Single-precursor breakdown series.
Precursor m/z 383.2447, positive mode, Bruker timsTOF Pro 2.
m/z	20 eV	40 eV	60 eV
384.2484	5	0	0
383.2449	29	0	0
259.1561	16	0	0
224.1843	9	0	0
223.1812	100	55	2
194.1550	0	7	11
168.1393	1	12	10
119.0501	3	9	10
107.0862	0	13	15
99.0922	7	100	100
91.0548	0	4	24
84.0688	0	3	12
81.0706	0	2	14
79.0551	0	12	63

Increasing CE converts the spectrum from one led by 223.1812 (C13H23N2O+) to one led by 99.0922 (C5H11N2+).
Q: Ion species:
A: [M+H]+
Q: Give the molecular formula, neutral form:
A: C22H30N4O2
Q: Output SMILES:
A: Cc1ccccc1-c1nc(CN2CCN(C(=O)CCC3CCCC3)CC2)no1
